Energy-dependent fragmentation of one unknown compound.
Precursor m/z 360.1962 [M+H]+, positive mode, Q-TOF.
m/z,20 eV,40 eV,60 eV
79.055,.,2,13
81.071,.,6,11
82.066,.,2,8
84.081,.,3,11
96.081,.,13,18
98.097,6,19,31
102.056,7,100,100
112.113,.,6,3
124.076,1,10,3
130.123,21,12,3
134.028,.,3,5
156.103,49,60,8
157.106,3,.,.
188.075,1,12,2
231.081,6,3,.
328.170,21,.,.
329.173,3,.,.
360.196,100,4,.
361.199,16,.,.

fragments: 328.170 C15H26N3O3S+, 188.075 C8H14NO2S+, 156.103 C8H14NO2+, 130.123 C7H16NO+, 124.076 C7H10NO+, 98.097 C6H12N+, 96.081 C6H10N+, 84.081 C5H10N+
formula: C16H29N3O4S
smiles: COC1CCCN(C(=O)NC2CCCN(S(=O)(=O)C3CC3)C2)CC1
